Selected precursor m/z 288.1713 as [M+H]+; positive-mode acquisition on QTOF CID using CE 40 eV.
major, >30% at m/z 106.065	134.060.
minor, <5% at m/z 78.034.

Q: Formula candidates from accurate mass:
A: C16H21N3O2 (+2.3 ppm), C14H26NO3P (-3.5 ppm), C11H22ClN7 (+5.2 ppm), C11H21F4N3O (+6.8 ppm); 14 CHNOPSFCl formulas within 10 ppm
Q: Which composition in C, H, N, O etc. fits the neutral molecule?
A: C16H21N3O2
Q: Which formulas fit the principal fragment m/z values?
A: 134.060 C8H8NO+; 106.065 C7H8N+; 78.034 C5H4N+
Q: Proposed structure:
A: O=C1CN(C(=O)CCc2ccccn2)C2CCCCC2N1
Q: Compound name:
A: 4-[3-(pyridin-2-yl)propanoyl]-decahydroquinoxalin-2-one
